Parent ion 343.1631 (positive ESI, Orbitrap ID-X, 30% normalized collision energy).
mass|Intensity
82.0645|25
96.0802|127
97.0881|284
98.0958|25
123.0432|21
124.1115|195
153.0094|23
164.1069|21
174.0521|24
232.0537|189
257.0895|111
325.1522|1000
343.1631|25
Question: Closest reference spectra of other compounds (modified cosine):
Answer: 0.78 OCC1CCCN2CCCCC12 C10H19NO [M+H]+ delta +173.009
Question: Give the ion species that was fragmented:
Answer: [M+H]+
Question: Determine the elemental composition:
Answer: C17H21F3N2O2
Question: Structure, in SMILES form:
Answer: CC1(O)CCCN(C2CCN(c3ccccc3C(F)(F)F)C2=O)C1
Question: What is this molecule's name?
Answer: 3-(3-hydroxy-3-methylpiperidin-1-yl)-1-[2-(trifluoromethyl)phenyl]pyrrolidin-2-one
